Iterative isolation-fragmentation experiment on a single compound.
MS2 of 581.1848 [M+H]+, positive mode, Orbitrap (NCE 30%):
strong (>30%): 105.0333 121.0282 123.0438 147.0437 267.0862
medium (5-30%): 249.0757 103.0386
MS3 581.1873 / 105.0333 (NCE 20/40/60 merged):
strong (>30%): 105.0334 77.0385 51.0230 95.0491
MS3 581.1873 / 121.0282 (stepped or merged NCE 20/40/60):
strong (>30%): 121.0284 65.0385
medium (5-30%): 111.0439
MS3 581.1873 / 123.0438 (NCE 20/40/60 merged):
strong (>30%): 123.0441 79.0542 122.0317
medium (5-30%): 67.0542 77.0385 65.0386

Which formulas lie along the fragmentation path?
C27H33O14+, minus C20H28O13 gives C7H5O+
C27H33O14+, minus C20H28O12 gives C7H5O2+
C27H33O14+, minus C20H26O12 gives C7H7O2+
formula: C27H32O14
smiles: O=C(OCC1OC(Oc2ccc(O)cc2COC(=O)C2(O)C(O)CCC(O)C2O)C(O)C(O)C1O)c1ccccc1
